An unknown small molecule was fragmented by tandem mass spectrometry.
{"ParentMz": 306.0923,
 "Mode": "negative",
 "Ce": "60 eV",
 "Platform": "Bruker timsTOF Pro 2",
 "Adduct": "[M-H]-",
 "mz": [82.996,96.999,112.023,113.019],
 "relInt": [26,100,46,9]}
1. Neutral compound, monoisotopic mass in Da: 307.0991
2. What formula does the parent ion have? C14H16N3O3S-
3. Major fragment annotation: 112.023 C5H6NS-, 96.999 C4H3NS-, 82.996 C4H3S-
4. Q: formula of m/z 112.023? C5H6NS-
5. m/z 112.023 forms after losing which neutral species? C9H10N2O3
6. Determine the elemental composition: C14H17N3O3S
7. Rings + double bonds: 8
8. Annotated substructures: amide, thiophene
9. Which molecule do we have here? N-[(3,5-dimethyl-1,2-oxazol-4-yl)methyl]-5-(acetamidomethyl)thiophene-2-carboxamide
10. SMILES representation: CC(=O)NCc1ccc(C(=O)NCc2c(C)noc2C)s1
